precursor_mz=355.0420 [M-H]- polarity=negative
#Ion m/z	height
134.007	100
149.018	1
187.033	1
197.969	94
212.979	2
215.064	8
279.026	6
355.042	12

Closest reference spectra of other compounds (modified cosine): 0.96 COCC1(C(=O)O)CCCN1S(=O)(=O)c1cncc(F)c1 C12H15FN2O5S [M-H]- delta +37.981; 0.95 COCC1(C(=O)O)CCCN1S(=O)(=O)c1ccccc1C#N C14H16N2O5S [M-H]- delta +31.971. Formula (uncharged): C14H16N2O5S2. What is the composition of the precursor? C14H15N2O5S2-. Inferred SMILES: COCC1(C(=O)O)CCCN1S(=O)(=O)c1cnc2ccsc2c1. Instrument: Bruker timsTOF Pro 2. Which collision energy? 20/40/60 eV combined. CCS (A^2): 175.2.
